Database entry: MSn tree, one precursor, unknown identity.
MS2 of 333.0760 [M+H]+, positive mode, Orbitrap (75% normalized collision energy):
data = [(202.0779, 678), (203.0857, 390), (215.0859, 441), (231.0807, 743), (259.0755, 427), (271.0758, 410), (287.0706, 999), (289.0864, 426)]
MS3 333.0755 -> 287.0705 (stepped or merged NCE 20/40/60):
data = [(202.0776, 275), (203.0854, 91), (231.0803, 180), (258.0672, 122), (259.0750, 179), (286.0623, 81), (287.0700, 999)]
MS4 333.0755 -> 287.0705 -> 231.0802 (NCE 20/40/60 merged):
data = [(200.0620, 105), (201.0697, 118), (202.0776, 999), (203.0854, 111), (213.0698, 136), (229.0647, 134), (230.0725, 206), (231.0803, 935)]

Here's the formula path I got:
C20H13O5+ -(CH2O2)-> C19H11O3+ -(C2O2)-> C17H11O+
Q: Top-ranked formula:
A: C20H12O5
Q: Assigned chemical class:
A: Organoheterocyclic compounds > Benzopyrans > 1-benzopyrans
Q: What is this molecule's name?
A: fluorescein
Q: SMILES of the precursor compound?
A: O=C1OC2(c3ccc(O)cc3Oc3cc(O)ccc32)c2ccccc21
